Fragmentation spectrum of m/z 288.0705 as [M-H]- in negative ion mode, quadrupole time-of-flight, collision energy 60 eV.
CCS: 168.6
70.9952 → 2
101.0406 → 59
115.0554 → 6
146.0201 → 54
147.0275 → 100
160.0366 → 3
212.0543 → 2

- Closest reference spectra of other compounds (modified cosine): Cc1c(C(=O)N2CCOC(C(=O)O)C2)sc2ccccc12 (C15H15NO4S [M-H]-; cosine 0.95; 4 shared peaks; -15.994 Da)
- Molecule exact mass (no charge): 289.0773
- Formula: C15H15NO3S
- Which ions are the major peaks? 147.0275 C9H7S-; 146.0201 C9H6S-
- 2D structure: Cc1c(C(=O)N2CCCC2C(=O)O)sc2ccccc12
